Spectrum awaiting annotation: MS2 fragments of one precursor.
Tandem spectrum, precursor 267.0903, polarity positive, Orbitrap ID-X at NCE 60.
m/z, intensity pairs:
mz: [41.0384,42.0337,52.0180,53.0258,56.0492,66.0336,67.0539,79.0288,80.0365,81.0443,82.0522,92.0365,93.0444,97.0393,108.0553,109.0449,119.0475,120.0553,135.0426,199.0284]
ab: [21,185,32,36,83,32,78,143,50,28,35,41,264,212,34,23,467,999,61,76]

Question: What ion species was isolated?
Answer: [M+H]+
Question: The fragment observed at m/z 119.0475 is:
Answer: C6H5N3+
Question: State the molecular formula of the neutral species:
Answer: C11H14N4O2S
Question: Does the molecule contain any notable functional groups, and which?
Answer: sulfonamide; imidazole
Question: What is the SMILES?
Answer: CCC1CC1NS(=O)(=O)c1cnc2cccnn12
Question: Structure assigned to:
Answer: N-[(1R,2R)-2-ethylcyclopropyl]imidazo[1,2-b]pyridazine-3-sulfonamide
